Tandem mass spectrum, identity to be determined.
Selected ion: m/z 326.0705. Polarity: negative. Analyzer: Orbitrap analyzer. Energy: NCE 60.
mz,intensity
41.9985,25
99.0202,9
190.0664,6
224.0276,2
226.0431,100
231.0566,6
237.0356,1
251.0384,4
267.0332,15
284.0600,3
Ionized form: [M-H]-
What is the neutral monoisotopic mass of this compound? 327.0775
Which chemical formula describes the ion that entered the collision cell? C17H13ClN3O2-
Which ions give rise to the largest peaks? 267.0332 C15H8ClN2O-, 226.0431 C14H9ClN-, 41.9985 CNO-
What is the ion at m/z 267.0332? C15H8ClN2O-
Lost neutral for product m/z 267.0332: C2H5NO
Which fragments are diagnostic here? 41.9985 = cyanate
Neutral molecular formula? C17H14ClN3O2
What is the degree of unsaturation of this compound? 12
Which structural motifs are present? amide; benzene ring; indole; aryl chloride
Write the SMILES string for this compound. CC(=O)NNC(=O)c1[nH]c2ccc(Cl)cc2c1-c1ccccc1
